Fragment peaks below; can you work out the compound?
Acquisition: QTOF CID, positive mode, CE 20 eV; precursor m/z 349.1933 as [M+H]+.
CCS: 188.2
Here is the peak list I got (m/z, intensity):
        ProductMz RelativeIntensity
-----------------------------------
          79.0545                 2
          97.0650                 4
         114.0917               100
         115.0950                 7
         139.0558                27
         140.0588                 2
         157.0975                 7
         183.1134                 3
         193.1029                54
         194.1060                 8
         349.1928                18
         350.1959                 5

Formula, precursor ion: C19H26FN2O3+. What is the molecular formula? C19H25FN2O3. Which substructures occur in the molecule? urea, benzene ring, aryl fluoride. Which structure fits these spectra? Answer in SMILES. CC(NC(=O)NC1CC2CCC1O2)c1ccc(OCC2CC2)c(F)c1. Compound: 1-{1-[4-(cyclopropylmethoxy)-3-fluorophenyl]ethyl}-3-{7-oxabicyclo[2.2.1]heptan-2-yl}urea.
